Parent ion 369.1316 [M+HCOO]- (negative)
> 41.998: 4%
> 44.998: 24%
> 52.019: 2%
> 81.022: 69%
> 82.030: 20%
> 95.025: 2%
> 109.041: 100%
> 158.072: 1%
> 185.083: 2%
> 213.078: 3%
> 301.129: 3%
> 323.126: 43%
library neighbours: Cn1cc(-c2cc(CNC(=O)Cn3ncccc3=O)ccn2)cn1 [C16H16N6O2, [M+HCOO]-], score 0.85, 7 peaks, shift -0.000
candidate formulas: C16H16N6O2 (-0.2 ppm), C14H25ClO6 (-1.8 ppm), C14H29O2PS2 (-3.9 ppm); 27 CHNOPSFCl formulas within 5 ppm
formula: C16H16N6O2
neutral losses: CH2O2 (formic acid from the adduct) to 323.126
diagnostic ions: 41.998 = cyanate
rdbe: 12
smiles: n1cccc(=O)n1CC(=O)NCc1cncc(-c2ccnn2C)c1
instrument: Orbitrap ID-X, MSn scans merged into one pseudo-MS2
collision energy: stepped or merged NCE 15/20/40/60
